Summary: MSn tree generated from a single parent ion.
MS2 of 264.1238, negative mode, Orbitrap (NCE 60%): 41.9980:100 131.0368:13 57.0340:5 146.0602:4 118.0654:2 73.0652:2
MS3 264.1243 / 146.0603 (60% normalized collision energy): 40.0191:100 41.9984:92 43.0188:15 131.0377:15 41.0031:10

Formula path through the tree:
C14H18NO4-, minus C5H10O3 gives C9H8NO-
So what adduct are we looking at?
[M-H]-
Neutral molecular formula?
C14H19NO4
Can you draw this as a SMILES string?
CC(NC(=O)OC(C)(C)C)c1cccc(C(=O)O)c1
Name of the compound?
(S)-3-(1-TERT-BUTOXYCARBONYLAMINO-ETHYL)-BENZOIC ACID
